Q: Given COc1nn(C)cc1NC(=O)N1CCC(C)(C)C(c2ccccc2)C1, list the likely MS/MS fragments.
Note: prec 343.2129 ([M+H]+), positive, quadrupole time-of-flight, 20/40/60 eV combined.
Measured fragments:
91.0550:55[C7H7+] 105.0705:9[C8H9+] 117.0703:9[C9H9+] 131.0860:5[C10H11+] 154.0616:7[C6H8N3O2+] 190.1595:58[C13H20N+] 216.1389:19[C14H18NO+] 343.2139:100[C19H27N4O2+]
